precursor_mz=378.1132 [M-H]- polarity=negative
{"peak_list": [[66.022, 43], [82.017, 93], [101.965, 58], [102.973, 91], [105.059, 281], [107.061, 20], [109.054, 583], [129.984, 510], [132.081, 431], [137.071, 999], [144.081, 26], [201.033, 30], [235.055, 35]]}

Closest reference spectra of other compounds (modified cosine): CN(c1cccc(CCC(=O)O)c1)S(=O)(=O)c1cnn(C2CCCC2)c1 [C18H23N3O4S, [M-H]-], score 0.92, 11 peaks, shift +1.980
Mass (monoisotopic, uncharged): 379.1202
Formula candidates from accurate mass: C17H21N3O5S (+0.8 ppm), C11H27Cl2N5O3S (-1.8 ppm), C11H19F5N5O2P (+2.2 ppm), C12H21F4N3O4S (+4.2 ppm), C20H17N3O5 (+9.6 ppm); 120 CHNOPSFCl formulas within 10 ppm
Chemical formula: C17H21N3O5S
MS2 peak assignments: 235.055 C11H11N2O2S-; 201.033 C7H9N2O3S-; 137.071 C7H9N2O-; 132.081 C9H10N-; 109.054 C6H7NO-; 105.059 C7H7N-; 66.022 C3H2N2-
Seeing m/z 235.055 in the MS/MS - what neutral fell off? C6H9NO3
Annotated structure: CN(c1cccc(CCC(=O)O)c1)S(=O)(=O)c1cnn(C2CCOC2)c1
Instrument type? Bruker timsTOF Pro 2
CE: 60 eV
CCS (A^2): 182.7
